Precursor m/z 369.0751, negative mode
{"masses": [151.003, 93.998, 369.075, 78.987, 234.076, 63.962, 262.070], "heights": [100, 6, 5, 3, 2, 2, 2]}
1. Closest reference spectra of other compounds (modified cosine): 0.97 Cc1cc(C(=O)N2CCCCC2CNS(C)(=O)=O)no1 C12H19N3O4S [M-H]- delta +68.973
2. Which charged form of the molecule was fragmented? [M-H]-
3. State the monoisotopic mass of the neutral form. 370.0821
4. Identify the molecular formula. C16H19FN2O3S2
5. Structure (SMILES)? CS(=O)(=O)NCC1CCCN(C(=O)c2cc3cc(F)ccc3s2)C1
6. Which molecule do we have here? N-{[1-(5-fluoro-1-benzothiophene-2-carbonyl)piperidin-3-yl]methyl}methanesulfonamide
7. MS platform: Bruker timsTOF Pro 2
8. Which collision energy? 40 eV
9. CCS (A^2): 181.9
